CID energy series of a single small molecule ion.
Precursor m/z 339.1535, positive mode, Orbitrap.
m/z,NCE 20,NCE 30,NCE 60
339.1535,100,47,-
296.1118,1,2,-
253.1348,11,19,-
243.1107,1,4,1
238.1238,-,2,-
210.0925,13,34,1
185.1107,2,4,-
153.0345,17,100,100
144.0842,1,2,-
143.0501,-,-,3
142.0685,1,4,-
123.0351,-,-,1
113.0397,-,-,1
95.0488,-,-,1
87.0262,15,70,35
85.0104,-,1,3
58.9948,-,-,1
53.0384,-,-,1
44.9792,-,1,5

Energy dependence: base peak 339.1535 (C17H24FN2O2S+) at low CE -> 153.0345 (C8H6FO2+) at high CE.
Adduct: [M+H]+
Formula: C17H23FN2O2S
Smiles: C1(N2CCCN(C(=O)c3ccc(OC)c(F)c3)CC2)CCSC1
